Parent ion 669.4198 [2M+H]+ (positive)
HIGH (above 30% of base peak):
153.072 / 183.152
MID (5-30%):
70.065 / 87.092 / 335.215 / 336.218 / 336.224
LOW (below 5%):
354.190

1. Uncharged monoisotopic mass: 334.2057
2. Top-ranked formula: C19H27FN2O2
3. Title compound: 1-cyclopentanecarbonyl-N-[1-(4-fluoro-3-methoxyphenyl)ethyl]pyrrolidin-3-amine
4. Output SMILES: COc1cc(C(C)NC2CCN(C(=O)C3CCCC3)C2)ccc1F
5. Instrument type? Bruker timsTOF Pro 2
6. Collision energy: 20/40/60 eV combined
7. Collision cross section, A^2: 248.9
